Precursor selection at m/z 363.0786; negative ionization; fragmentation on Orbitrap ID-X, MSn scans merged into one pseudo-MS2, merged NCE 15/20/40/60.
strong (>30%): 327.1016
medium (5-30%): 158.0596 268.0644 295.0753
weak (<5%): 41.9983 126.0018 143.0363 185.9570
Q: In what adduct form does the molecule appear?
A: [M+Cl]-
Q: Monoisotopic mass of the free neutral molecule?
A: 328.1091
Q: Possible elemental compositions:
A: C17H17ClN4O (+0.3 ppm), C8H18F5N4O2P (+1.4 ppm), C14H26ClFOS2 (-1.7 ppm), C9H21ClN6O3S (+2.3 ppm); 32 CHNOPSFCl formulas within 5 ppm
Q: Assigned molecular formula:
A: C17H17ClN4O
Q: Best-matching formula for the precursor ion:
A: C17H17Cl2N4O-
Q: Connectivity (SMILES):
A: COC(C)(CNc1ncnc2cnccc12)c1cccc(Cl)c1
